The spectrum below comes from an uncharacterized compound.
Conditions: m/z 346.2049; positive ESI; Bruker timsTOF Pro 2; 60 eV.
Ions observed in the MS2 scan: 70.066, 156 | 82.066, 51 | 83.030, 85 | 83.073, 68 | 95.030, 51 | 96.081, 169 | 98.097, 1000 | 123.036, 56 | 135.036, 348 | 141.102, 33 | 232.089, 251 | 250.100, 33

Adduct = [M+H]+
Precursor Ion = C18H25FN5O+
Formula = C18H24FN5O
Name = 1-(2-fluorophenyl)-N-(1-methylpiperidin-4-yl)-5-propyl-1H-1,2,4-triazole-3-carboxamide
Smiles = CCCc1nc(C(=O)NC2CCN(C)CC2)nn1-c1ccccc1F
